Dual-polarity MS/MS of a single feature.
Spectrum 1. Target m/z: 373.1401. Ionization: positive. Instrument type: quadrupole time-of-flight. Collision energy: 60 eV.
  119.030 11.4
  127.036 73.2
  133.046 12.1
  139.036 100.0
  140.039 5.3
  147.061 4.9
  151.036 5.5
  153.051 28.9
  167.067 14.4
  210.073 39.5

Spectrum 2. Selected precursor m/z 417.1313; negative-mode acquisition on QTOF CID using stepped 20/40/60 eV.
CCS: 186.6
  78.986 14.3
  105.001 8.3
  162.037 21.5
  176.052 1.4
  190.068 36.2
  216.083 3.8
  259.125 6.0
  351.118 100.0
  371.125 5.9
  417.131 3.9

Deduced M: 372.1328 from 373.1401 as [M+H]+; 372.1331 from 417.1313 as [M+HCOO]-.
formula	C17H22F2N2O3S
fragments	from the [M+HCOO]- precursor, 351.118 C17H20FN2O3S-; 259.125 C15H16FN2O-; 162.037 C9H5FNO-; 105.001 C3H5O2S-; 78.986 CH3O2S-
smiles	O=C(NCCN1CCS(=O)(=O)CC1)C1(c2ccc(F)cc2F)CCC1
